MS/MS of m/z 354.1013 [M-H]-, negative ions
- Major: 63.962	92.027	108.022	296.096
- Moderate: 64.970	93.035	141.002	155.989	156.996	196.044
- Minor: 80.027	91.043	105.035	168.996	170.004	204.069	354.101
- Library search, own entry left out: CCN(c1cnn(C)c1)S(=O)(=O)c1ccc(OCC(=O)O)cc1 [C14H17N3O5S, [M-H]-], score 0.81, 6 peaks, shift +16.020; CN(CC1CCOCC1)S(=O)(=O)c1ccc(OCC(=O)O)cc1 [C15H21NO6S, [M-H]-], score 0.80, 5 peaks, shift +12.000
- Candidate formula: C16H21NO6S
- Enter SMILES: COc1cc(C(=O)O)ccc1S(=O)(=O)N(CC1CCOC1)C1CC1
- Instrument: Orbitrap ID-X, MSn scans merged into one pseudo-MS2
- CE: merged NCE 20/30/40/60
